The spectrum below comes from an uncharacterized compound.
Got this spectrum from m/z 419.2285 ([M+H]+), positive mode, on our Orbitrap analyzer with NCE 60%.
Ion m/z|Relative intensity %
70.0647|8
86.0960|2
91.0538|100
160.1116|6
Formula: C21H30N4O5. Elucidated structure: CC(C)CC(NC(=O)C1CCCN1C(=O)OCc1ccccc1)C(=O)NCC(N)=O. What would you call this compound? Z-Pro-leu-gly-NH2.
